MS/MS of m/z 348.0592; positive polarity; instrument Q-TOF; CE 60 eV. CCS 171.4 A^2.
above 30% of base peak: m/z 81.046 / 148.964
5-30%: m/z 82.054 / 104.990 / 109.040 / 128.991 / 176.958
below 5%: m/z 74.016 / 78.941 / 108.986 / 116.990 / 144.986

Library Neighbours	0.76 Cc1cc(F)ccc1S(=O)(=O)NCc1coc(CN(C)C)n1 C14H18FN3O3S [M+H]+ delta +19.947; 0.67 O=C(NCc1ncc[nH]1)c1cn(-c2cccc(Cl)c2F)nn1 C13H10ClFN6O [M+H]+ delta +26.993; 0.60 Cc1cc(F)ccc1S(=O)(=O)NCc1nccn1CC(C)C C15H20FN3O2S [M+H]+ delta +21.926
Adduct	[M+H]+
Candidate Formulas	C17H12F2NO3P (-1.0 ppm), C13H15ClFN3O3S (+3.6 ppm), C8H15F2N5O4S2 (-4.1 ppm), C9H13F4N5OS2 (+6.2 ppm); 111 CHNOPSFCl formulas within 10 ppm
Formula	C13H15ClFN3O3S
Smiles	o1cc(CNS(=O)(=O)c2ccc(F)cc2Cl)nc1CN(C)C
